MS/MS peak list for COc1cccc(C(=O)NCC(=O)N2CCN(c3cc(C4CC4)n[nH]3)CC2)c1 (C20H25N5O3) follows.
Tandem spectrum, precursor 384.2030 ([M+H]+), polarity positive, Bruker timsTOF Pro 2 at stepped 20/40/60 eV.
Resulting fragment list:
77.0396/4 (C6H5+)
92.0265/2
107.0507/8 (C7H7O+)
135.0451/31 (C8H7O2+)
150.1035/20 (C8H12N3+)
191.1299/3 (C10H15N4+)
192.0666/4 (C10H10NO3+)
193.1456/100 (C10H17N4+)
384.2040/20 (C20H26N5O3+)
